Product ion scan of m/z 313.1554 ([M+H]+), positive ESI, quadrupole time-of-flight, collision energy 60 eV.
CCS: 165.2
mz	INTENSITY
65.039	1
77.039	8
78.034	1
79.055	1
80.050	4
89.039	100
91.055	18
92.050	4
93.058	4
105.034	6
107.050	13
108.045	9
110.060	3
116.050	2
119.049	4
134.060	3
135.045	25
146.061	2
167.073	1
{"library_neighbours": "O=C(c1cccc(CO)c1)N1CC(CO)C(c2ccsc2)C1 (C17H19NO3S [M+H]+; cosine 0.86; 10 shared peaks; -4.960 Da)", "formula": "C18H20N2O3", "precursor_ion": "C18H21N2O3+", "diagnostic_ions": "105.034 = benzoyl, 91.055 = benzyl/tropylium, 77.039 = phenyl", "smiles": "C(=O)(c1cccc(CO)c1)N1CCC(OCc2ccncc2)C1", "name": "(3-{3-[(pyridin-4-yl)methoxy]pyrrolidine-1-carbonyl}phenyl)methanol"}
